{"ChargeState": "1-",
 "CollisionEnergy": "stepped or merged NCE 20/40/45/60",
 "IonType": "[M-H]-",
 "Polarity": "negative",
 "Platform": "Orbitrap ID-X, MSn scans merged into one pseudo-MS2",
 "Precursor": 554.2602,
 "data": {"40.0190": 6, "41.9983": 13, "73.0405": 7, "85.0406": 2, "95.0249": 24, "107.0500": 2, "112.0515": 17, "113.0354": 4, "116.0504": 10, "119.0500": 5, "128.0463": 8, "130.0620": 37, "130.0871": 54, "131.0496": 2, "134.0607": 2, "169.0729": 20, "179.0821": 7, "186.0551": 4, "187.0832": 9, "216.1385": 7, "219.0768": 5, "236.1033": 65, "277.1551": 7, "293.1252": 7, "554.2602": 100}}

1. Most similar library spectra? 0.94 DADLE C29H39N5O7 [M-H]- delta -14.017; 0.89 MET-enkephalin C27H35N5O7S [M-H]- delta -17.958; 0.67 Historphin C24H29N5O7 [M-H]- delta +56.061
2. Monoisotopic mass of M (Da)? 555.2693
3. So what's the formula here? C28H37N5O7
4. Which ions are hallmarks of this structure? 41.9983 = cyanate
5. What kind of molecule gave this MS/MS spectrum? Amino acids, peptides, and analogues
6. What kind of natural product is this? Amino acids and Peptides / Small peptides / Tripeptides
7. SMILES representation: CC(C)CC(NC(=O)C(Cc1ccccc1)NC(=O)CNC(=O)CNC(=O)C(N)Cc1ccc(O)cc1)C(=O)O
8. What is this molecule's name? Leu-enkephalin
9. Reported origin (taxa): Mytilus edulis
